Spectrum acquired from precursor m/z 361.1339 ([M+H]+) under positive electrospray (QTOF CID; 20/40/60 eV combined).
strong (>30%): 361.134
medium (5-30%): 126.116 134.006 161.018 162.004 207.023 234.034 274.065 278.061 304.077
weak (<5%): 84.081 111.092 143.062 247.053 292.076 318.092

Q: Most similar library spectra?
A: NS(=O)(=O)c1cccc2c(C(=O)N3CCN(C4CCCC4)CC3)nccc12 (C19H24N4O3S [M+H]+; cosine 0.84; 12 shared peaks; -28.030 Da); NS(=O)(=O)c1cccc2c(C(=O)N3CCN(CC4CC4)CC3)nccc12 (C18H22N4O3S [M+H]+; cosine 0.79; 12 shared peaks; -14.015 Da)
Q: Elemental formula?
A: C17H20N4O3S
Q: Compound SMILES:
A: NS(=O)(=O)c1cccc2c(C(=O)N3CCN(C4CC4)CC3)nccc12
Q: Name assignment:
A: 1-(4-cyclopropylpiperazine-1-carbonyl)isoquinoline-5-sulfonamide
